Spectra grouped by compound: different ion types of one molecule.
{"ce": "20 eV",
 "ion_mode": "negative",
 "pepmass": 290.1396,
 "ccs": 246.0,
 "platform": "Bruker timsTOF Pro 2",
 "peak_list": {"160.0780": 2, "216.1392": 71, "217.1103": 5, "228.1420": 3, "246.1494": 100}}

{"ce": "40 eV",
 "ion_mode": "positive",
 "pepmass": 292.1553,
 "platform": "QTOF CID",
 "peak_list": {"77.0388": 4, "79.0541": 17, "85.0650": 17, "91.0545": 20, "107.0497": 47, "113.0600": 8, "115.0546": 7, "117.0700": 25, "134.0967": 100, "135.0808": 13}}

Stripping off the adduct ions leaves 291.1469 from 290.1396 as [M-H]-, 291.1480 from 292.1553 as [M+H]+.
FORMULA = C16H21NO4
FRAGMENTS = from the [M+H]+ precursor, 134.0967 C9H12N+, 117.0700 C9H9+, 107.0497 C7H7O+, 91.0545 C7H7+, 85.0650 C5H9O+
SMILES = CCC(NC(=O)C1CCCOC1)(C(=O)O)c1ccccc1
NAME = 2-[(oxan-3-yl)formamido]-2-phenylbutanoic acid
